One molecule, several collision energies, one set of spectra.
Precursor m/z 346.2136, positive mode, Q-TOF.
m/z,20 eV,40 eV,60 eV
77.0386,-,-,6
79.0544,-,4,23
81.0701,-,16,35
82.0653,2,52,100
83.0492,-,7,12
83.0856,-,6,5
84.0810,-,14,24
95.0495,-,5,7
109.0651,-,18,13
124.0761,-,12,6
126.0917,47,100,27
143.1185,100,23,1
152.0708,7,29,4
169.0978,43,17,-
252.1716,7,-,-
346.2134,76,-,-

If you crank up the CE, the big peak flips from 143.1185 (C7H15N2O+) to 82.0653 (C5H8N+).
The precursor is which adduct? [M+H]+. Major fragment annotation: 169.0978 C8H13N2O2+, 152.0708 C8H10NO2+, 143.1185 C7H15N2O+, 126.0917 C7H12NO+, 124.0761 C7H10NO+, 109.0651 C7H9O+, 84.0810 C5H10N+, 83.0492 C5H7O+. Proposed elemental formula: C19H27N3O3. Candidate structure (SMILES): NC(=O)CC1CCN(C(=O)NC2CCCC2Oc2ccccc2)CC1.
